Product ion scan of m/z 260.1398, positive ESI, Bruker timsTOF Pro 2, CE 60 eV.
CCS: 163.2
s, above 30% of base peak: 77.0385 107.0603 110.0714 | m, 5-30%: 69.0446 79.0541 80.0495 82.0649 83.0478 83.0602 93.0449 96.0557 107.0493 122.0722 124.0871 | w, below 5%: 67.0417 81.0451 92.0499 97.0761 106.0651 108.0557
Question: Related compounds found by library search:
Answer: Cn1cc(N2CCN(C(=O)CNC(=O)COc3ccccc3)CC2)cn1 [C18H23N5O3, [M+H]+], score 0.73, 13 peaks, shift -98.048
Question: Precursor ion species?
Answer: [M+H]+
Question: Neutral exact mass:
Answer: 259.1321
Question: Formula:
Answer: C14H17N3O2
Question: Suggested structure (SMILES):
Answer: CC(C)c1c[nH]nc1NC(=O)COc1ccccc1
Question: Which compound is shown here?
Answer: 2-phenoxy-N-[4-(propan-2-yl)-1H-pyrazol-3-yl]acetamide
